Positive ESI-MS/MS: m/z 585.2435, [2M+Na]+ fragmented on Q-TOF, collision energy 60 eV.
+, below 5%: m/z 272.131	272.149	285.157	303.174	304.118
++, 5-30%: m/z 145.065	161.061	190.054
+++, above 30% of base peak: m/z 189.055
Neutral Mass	281.1277
Formula	C15H15N5O
Groups	amide; nitrile; pyridine; pyrazole
Smiles	N#CC1CCCC1NC(=O)c1cnn(-c2cccnc2)c1
